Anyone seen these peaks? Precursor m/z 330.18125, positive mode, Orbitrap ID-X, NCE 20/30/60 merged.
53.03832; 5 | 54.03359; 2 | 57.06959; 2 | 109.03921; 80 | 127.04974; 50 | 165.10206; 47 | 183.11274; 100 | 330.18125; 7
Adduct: [M+H]+
Formula: C18H23N3O3
Fragments: 165.10206 C9H13N2O+; 109.03921 C5H5N2O+
Diagnostic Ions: 57.06959 = butyl cation
Groups: amide; methoxy; benzene ring; pyrazole
Smiles: CCC(C)n1nc(C(=O)N2CCOc3ccc(OC)cc32)cc1C
